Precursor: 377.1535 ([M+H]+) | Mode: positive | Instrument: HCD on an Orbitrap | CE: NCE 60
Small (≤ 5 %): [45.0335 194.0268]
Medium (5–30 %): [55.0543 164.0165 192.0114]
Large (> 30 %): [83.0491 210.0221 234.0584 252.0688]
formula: C19H24N2O4S
smiles: CCCn1ccc2sc(C)c(C(=O)N3CCC4(CC3)OCCO4)c2c1=O
name: 3-{1,4-DIOXA-8-AZASPIRO[4.5]DECANE-8-CARBONYL}-2-METHYL-5-PROPYL-4H,5H-THIENO[3,2-C]PYRIDIN-4-ONE
